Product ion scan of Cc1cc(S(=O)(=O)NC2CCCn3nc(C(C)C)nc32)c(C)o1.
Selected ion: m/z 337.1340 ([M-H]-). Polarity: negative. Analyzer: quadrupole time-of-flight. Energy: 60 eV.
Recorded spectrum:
110.0726	100
95.0487	21
94.0418	27
64.9707	4
Collision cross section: 181.4
